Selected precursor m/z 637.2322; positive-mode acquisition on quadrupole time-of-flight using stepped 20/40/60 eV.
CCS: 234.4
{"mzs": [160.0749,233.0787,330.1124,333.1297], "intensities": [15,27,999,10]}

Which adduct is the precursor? [2M+Na]+. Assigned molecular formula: C16H18FNO4. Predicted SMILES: O=C(O)C1CN(C(=O)C2(c3cccc(F)c3)CCC2)CCO1.
